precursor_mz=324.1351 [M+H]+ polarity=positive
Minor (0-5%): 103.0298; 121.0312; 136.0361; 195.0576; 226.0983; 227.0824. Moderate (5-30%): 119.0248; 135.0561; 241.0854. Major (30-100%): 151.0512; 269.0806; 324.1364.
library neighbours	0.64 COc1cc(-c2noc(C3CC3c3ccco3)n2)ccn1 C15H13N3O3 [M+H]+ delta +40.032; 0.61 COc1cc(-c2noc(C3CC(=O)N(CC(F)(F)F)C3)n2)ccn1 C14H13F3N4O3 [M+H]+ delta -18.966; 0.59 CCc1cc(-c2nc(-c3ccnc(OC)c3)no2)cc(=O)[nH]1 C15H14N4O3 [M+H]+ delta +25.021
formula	C18H17N3O3
smiles	COc1cc(-c2noc(-c3ccccc3OCC3CC3)n2)ccn1
instrument	Bruker timsTOF Pro 2
collision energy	20/40/60 eV combined
ccs	180.4
